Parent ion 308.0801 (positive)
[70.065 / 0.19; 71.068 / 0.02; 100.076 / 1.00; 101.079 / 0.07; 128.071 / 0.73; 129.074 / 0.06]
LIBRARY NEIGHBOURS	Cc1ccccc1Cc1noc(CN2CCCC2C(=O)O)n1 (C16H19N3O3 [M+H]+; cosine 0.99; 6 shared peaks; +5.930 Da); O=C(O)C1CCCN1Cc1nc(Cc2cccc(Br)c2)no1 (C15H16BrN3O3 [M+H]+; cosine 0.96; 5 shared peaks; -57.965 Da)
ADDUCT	[M+H]+
CANDIDATE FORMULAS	C11H17NO7S (+0.8 ppm), C14H14ClN3O3 (+1.5 ppm), C12H10FN5O4 (+3.7 ppm), C9H14FN5O4S (-7.3 ppm), C7H19ClN3O6P (+9.2 ppm); 60 CHNOPSFCl formulas within 10 ppm
FORMULA	C14H14ClN3O3
PRECURSOR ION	C14H15ClN3O3+
SMILES	O=C(O)C1CCCN1Cc1nc(-c2cccc(Cl)c2)no1
INSTRUMENT	Bruker timsTOF Pro 2
COLLISION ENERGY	40 eV
CCS	174.5
